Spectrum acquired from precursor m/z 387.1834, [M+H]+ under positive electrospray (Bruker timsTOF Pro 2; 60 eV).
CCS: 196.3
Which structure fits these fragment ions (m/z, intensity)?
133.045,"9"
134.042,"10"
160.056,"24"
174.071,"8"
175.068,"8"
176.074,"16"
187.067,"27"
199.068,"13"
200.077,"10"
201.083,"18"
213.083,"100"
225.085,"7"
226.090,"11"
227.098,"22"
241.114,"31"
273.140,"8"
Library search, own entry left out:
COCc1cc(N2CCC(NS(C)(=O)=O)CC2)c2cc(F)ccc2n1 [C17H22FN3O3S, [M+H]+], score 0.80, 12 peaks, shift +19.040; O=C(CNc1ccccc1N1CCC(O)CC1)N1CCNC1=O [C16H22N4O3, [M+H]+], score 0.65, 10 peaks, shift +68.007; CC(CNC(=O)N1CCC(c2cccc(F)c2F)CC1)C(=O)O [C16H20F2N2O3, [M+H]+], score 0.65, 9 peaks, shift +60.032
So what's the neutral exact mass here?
386.1754
Formula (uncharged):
C20H23FN4O3
Anyone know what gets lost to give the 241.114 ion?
C5H10N2O3
Q: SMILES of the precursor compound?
COCc1cc(N2CCC(C3(C)NC(=O)NC3=O)CC2)c2cc(F)ccc2n1
